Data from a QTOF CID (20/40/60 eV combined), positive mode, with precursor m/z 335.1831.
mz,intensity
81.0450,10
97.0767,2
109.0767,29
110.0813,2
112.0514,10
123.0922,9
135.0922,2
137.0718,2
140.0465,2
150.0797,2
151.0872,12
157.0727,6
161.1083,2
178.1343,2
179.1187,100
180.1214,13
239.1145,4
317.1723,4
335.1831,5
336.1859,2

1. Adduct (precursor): [M+H]+
2. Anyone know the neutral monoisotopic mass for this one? 334.1753
3. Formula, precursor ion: C15H23N6O3+
4. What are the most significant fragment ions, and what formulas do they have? 179.1187 C10H15N2O+; 151.0872 C8H11N2O+; 109.0767 C6H9N2+
5. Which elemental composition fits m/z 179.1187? C10H15N2O+
6. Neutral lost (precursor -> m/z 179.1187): C5H8N4O2
7. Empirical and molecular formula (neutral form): C15H22N6O3
8. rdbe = 8
9. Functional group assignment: amide; pyrazole
10. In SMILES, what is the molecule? C1(c2cnn(CC)c2)OCCCC1NC(=O)Cn1ncn(C)c1=O
